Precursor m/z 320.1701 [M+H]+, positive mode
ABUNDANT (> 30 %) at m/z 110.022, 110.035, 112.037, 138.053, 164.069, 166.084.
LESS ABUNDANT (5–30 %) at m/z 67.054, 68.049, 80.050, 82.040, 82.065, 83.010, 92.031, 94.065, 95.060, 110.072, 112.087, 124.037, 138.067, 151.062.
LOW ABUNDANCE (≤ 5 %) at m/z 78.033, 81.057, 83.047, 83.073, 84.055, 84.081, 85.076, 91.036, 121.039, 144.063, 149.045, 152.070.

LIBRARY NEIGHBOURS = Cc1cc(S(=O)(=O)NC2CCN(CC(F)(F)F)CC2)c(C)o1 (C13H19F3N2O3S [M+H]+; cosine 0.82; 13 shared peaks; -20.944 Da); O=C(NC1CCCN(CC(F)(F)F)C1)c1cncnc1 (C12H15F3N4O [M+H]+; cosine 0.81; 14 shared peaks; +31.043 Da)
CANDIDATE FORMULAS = C15H24ClF2N3 (+0.4 ppm), C9H22N9O2P (-1.8 ppm), C13H20F3N5O (+2.6 ppm), C8H23F2N7O2S (+8.2 ppm), C12H22FN5O4 (-8.6 ppm); 21 CHNOPSFCl formulas within 10 ppm
FORMULA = C13H20F3N5O
FRAGMENTS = 166.084 C7H11F3N+; 164.069 C7H9F3N+; 138.053 C5H7F3N+; 110.035 C4H4N3O+; 110.022 C3H3F3N+
SMILES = CCn1cc(NC(=O)NCC2CCN(CC(F)(F)F)C2)cn1
INSTRUMENT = Bruker timsTOF Pro 2
COLLISION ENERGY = 60 eV
CCS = 171.9
